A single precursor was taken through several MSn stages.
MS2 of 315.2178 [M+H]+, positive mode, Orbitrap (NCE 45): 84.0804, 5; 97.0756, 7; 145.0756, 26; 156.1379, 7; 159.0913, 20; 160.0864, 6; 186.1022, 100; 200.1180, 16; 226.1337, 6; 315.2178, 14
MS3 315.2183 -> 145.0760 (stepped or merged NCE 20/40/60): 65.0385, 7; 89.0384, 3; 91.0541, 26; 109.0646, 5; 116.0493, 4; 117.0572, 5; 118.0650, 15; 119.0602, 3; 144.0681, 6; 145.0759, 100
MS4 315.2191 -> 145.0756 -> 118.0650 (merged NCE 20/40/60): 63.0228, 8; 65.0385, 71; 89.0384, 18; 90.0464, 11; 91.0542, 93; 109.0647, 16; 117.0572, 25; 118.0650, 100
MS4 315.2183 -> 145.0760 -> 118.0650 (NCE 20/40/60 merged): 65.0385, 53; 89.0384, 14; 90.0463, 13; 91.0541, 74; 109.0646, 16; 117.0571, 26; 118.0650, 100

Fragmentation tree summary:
C18H27N4O+ -(C9H18N2O)-> C9H9N2+ -(CHN)-> C8H8N+
C18H27N4O+ -(C9H18N2O)-> C9H9N2+ -(CHN)-> C8H8N+
FORMULA	C18H26N4O
SMILES	Cc1ccc2ncnc(N3CCN(CC(C)(C)O)CC3C)c2c1
